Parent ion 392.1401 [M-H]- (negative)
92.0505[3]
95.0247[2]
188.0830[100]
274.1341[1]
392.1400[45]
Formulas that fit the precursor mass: C17H23N5O4S (+0.8 ppm), C12H18F3N9O3 (-2.8 ppm), C13H30F2N3O2PS2 (-2.9 ppm), C19H27ClF3NS (-7.9 ppm); 118 CHNOPSFCl formulas within 10 ppm
Composition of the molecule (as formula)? C17H23N5O4S
Main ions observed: 188.0830 C10H10N3O-; 92.0505 C6H6N-
Please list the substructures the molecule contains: amide; lactam; sulfone; tertiary amine; benzene ring
Tentative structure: CC1N=C(C(=O)NCCN2CCS(=O)(=O)CC2)NN(c2ccccc2)C1=O
Instrument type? Bruker timsTOF Pro 2
Collision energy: 20 eV
Collision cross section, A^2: 194.8
